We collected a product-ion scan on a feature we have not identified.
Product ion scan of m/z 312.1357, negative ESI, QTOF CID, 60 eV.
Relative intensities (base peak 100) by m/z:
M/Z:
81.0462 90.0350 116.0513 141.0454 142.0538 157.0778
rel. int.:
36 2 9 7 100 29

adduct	[M-H]-
formula	C17H19N3O3
smiles	O=C(c1ccc(-n2ccc(C)n2)cc1)N1CCCC1CC(=O)O
